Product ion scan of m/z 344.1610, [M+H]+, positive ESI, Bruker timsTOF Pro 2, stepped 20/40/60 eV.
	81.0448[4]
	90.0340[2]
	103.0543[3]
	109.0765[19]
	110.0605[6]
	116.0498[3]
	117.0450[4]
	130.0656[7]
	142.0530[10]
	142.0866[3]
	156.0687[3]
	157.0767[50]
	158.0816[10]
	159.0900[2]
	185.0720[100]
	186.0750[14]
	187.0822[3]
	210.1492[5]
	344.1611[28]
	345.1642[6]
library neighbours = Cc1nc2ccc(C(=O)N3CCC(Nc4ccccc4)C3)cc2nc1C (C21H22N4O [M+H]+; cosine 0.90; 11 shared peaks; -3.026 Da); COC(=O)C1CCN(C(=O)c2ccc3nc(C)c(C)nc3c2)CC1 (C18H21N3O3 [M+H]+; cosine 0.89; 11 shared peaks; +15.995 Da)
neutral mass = 343.1532
candidate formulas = C18H21N3O4 (+1.5 ppm), C10H25N5O6S (+3.4 ppm), C19H22FN3S (+5.5 ppm), C18H24ClF2NO (+6.6 ppm), C18H22ClN5 (-7.7 ppm); 52 CHNOPSFCl formulas within 10 ppm
formula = C18H21N3O4
fragments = 185.0720 C11H9N2O+; 157.0767 C10H9N2+; 156.0687 C10H8N2+; 142.0530 C9H6N2+; 110.0605 C6H8NO+
rdbe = 10
smiles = COCC1(C(=O)O)CCN(C(=O)c2ccc3nc(C)c(C)nc3c2)C1
